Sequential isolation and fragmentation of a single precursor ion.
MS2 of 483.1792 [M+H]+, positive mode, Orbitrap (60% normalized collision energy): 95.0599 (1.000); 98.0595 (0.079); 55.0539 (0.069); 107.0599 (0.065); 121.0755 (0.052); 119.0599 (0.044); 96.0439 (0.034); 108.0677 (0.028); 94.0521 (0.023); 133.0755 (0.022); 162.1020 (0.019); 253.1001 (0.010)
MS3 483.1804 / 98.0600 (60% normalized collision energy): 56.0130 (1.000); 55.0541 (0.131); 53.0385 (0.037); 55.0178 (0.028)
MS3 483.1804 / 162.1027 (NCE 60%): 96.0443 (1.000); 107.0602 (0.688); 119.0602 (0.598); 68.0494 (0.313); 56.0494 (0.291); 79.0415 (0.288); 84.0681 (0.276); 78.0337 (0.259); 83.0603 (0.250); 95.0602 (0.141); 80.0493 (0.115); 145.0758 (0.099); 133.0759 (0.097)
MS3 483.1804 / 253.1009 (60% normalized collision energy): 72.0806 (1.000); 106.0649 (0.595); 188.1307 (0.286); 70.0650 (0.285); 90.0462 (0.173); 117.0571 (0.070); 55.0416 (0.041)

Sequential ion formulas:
C23H27N6O4S+, minus C18H19N5O3S gives C5H8NO+
C23H27N6O4S+, minus C14H15N3O4S gives C9H12N3+
{"formula": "C23H26N6O4S", "name": "1-{2-METHYL-5-[5-(PYRROLIDINE-1-CARBONYL)-1,2,4-OXADIAZOL-3-YL]BENZENESULFONYL}-4-(PYRIDIN-2-YL)PIPERAZINE", "smiles": "S(=O)(=O)(c1cc(-c2noc(C(=O)N3CCCC3)n2)ccc1C)N1CCN(c2ccccn2)CC1"}
